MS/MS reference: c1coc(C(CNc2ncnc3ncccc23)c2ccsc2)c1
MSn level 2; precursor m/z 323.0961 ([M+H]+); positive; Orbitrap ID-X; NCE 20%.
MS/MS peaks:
Peak m/z = 147.0664 159.0664 160.0743 177.0369 255.0699 323.0961
Intensity = 6.3 14.9 3.6 4.3 3.3 100.0
